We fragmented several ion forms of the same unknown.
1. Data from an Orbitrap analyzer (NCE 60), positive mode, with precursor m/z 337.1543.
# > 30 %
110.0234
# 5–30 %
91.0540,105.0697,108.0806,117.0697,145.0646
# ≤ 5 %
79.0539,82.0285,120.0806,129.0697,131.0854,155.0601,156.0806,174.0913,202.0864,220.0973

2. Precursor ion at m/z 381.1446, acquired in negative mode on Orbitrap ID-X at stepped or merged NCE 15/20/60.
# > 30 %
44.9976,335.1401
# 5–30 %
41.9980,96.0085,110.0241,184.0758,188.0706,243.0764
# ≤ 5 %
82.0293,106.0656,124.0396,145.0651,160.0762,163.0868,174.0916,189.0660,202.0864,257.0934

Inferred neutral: 336.1470 from 337.1543 as [M+H]+; 336.1464 from 381.1446 as [M+HCOO]-
Proposed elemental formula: C20H20N2O3
Identify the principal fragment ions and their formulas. from the [M+H]+ precursor, 145.0646 C10H9O+; 117.0697 C9H9+; 110.0234 C5H4NO2+; 108.0806 C7H10N+; 105.0697 C8H9+
What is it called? 2-(1,3-dioxooctahydro-4,6-ethenocyclopropa[f]isoindol-2(1H)-yl)-N-(3-methylphenyl)acetamide
Write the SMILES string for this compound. Cc1cccc(NC(=O)CN2C(=O)C3C4C=CC(C5CC45)C3C2=O)c1
